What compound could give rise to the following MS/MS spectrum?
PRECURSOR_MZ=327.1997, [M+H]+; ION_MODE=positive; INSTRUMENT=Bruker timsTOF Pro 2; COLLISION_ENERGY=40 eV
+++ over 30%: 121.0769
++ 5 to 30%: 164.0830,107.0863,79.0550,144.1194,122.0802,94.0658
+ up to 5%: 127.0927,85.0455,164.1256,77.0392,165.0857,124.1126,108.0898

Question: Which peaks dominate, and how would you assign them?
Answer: 164.0830 C8H10N3O+, 144.1194 C8H15FN+, 127.0927 C8H12F+
Question: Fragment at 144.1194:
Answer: C8H15FN+
Question: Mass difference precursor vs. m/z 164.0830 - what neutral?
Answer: C8H15F2N
Question: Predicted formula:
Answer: C16H24F2N4O
Question: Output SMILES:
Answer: O=C(NCCC1CCC(F)(F)CC1)NC1CCc2cn[nH]c2C1
